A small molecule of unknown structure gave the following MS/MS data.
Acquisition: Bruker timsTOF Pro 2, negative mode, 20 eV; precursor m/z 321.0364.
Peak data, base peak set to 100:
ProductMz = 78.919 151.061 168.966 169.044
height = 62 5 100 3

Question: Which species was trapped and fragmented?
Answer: [M-H]-
Question: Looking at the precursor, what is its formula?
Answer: C13H14BrN4O-
Question: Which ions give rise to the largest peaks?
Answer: 168.966 C7H6Br-, 78.919 Br-
Question: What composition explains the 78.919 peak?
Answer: Br-
Question: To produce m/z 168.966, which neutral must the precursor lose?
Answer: C6H8N4O
Question: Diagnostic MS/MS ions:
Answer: 78.919 = bromide
Question: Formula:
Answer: C13H15BrN4O
Question: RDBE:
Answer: 8
Question: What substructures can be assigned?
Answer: amide, benzene ring, aryl bromide
Question: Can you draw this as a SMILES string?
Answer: Cc1nnc(CNC(=O)Cc2cccc(Br)c2)n1C
